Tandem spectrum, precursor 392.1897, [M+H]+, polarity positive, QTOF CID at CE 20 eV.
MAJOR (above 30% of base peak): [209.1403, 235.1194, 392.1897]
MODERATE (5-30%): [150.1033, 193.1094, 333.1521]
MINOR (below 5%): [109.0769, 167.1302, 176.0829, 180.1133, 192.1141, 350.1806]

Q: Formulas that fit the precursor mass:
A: C19H23F2N5O2 (+1.1 ppm), C19H31F2NOS2 (+2.3 ppm), C13H28ClF2N5O4 (+6.7 ppm), C17H31FN3O2PS (-8.8 ppm); 76 CHNOPSFCl formulas within 10 ppm
Q: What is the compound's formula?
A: C19H23F2N5O2
Q: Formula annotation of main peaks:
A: 333.1521 C17H19F2N4O+; 235.1194 C11H15N4O2+
Q: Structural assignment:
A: CC(=O)NC1CN(C(=O)NCCc2cc(F)ccc2F)CC1c1ccnn1C
